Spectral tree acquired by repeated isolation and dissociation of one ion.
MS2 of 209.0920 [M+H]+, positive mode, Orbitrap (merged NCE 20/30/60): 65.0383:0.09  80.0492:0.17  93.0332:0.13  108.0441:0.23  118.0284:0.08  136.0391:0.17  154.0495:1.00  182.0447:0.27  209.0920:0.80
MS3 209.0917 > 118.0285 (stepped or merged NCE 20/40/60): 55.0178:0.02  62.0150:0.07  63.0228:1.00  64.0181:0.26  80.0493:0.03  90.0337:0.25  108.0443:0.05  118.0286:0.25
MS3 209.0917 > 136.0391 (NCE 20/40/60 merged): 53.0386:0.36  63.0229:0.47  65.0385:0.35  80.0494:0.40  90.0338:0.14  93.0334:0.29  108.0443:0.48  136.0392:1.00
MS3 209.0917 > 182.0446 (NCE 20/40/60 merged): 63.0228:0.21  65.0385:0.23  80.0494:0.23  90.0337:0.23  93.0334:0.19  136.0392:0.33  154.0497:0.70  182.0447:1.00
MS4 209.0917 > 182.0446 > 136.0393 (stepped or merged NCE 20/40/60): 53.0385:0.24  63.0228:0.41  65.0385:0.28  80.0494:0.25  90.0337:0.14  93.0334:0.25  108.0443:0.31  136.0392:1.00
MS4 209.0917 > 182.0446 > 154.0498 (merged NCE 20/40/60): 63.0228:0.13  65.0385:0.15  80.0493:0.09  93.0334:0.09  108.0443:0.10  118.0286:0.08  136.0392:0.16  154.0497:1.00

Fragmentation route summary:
C10H13N2O3+ -(C3H9NO2)-> C7H4NO+
C10H13N2O3+ -(C3H7NO)-> C7H6NO2+
Best-fit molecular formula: C10H12N2O3. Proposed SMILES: C(=O)(O)c1ccc(C(=O)N(C)C)nc1C.
